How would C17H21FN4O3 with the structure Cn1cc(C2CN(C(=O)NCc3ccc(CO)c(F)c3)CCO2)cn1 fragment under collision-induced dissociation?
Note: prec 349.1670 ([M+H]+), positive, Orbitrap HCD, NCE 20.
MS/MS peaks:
# m/z (Th)  Abund  assignment
168.1132  100  C8H14N3O+
331.1566  66  C17H20FN4O2+
95.0603  39  C5H7N2+
194.0925  20  C9H12N3O2+
139.0554  13  C8H8FO+
193.1085  11  C9H13N4O+
138.0714  8  C8H9FN+
349.1666  8  C17H22FN4O3+
